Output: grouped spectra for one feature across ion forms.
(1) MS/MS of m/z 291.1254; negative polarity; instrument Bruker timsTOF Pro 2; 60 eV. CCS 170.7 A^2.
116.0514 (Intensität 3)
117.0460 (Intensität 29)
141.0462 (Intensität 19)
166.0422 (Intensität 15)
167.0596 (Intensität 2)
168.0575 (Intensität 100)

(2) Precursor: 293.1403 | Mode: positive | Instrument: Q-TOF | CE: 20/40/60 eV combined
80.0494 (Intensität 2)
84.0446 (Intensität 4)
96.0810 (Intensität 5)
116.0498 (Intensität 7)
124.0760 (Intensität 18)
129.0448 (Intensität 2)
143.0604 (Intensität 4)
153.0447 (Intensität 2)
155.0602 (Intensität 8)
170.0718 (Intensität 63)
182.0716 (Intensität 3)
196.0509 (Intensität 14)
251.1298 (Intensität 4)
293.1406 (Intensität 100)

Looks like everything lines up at 292.1327 from 291.1254 as [M-H]-; 292.1330 from 293.1403 as [M+H]+ neutral.
Formula: C17H16N4O
Fragments: from the [M-H]- precursor, 168.0575 C10H6N3-, 166.0422 C10H4N3-, 141.0462 C9H5N2-
Smiles: N#Cc1cnc2ccccc2c1NC1CC(=O)N(C2CC2)C1
Name: 4-[(1-cyclopropyl-5-oxopyrrolidin-3-yl)amino]quinoline-3-carbonitrile
